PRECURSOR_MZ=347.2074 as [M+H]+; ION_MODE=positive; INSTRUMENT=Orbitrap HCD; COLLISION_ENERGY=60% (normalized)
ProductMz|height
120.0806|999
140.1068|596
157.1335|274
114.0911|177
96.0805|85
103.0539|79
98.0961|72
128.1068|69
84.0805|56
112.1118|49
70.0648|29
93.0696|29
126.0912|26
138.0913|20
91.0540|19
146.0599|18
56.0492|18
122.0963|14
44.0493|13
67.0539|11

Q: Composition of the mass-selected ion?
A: C18H27N4O3+
Q: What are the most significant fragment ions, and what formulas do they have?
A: 157.1335 C8H17N2O+; 140.1068 C8H14NO+; 128.1068 C7H14NO+; 120.0806 C8H10N+; 114.0911 C6H12NO+; 103.0539 C8H7+; 98.0961 C6H12N+; 96.0805 C6H10N+
Q: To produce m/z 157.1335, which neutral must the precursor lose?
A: C10H10N2O2
Q: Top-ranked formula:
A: C18H26N4O3
Q: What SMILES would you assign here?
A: NC(=O)NC(Cc1ccccc1)C(=O)NCC1CN2CCCC2CO1
